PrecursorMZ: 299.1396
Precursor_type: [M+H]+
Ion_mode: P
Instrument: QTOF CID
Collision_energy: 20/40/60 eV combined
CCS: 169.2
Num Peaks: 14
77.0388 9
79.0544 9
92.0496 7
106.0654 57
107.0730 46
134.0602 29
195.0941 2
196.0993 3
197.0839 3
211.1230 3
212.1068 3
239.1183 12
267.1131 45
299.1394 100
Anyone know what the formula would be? C17H18N2O3
Molecular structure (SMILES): COC(=O)c1cc(NC(=O)Cc2ccc(C)nc2)ccc1C
Compound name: methyl 2-methyl-5-[2-(6-methylpyridin-3-yl)acetamido]benzoate
